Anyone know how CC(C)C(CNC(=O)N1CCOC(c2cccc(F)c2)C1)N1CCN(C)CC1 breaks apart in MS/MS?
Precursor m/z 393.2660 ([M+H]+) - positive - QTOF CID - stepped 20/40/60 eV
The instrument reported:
mz <- c(70.0287, 72.0444, 101.1078, 182.0980, 208.0773, 212.1763, 293.1665, 393.2672)
abundance <- c(118, 87, 225, 170, 398, 999, 199, 766)
